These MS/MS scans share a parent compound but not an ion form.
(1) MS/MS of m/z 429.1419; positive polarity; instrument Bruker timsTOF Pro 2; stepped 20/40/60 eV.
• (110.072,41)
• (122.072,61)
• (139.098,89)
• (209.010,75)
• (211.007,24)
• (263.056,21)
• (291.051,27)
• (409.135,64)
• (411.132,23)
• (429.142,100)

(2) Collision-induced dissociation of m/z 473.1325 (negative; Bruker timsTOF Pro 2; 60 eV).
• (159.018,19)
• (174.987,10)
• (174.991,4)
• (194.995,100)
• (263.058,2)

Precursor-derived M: 428.1346 from 429.1419 as [M+H]+, 428.1343 from 473.1325 as [M+HCOO]-.
Give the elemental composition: C18H20ClF3N6O
Q: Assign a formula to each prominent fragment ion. from the [M+H]+ precursor, 409.135 C18H20ClF2N6O+, 291.051 C12H11ClF3N2O+, 209.010 C7H5ClF3N2+, 122.072 C6H8N3+, 110.072 C5H8N3+
Structure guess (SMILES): c1(CNC(=O)C2CCN(c3ncc(C(F)(F)F)cc3Cl)CC2)nnc2n1CCC2
